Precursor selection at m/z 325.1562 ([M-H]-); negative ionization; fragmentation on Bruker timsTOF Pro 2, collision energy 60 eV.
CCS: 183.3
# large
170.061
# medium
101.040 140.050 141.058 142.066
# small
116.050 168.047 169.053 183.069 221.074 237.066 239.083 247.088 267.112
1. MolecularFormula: C19H22N2O3
2. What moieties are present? amide; alcohol; benzene ring; pyridine; pyrrolidine
3. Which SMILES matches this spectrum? CC(C)(O)C1CCCN1C(=O)c1ccc(-c2ccccc2)[nH]c1=O
